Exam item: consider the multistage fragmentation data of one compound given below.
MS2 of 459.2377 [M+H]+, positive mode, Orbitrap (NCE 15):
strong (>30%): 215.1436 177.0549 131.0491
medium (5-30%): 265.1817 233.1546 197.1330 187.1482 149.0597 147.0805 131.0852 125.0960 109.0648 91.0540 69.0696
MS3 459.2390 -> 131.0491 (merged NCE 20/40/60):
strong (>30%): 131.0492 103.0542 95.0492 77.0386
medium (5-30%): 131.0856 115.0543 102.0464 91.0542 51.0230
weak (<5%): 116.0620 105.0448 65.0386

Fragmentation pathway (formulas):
C26H35O7+ -(C17H28O6)-> C9H7O+
FORMULA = C26H34O7
SMILES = O1C(CC=C(C)C)C1(C)C1C(OC)C(OC(=O)C=CC=CC=CC=CC(=O)O)CCC12CO2
NAME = fumagillin
